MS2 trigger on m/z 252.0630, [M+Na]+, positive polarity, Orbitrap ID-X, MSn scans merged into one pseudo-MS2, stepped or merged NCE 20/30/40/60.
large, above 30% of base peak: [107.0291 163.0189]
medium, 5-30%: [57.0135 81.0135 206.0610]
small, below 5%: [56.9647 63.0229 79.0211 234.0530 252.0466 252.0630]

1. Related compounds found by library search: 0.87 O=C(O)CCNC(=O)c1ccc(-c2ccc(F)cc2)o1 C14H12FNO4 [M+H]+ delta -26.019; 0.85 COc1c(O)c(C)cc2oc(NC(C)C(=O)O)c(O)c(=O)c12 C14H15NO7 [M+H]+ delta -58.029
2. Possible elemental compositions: C13H11NO3 (-0.5 ppm), C5H13ClFN5O2 (-1.8 ppm), C6H11N7OS (-3.5 ppm); 9 CHNOPSFCl formulas within 5 ppm
3. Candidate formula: C13H11NO3
4. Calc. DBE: 9
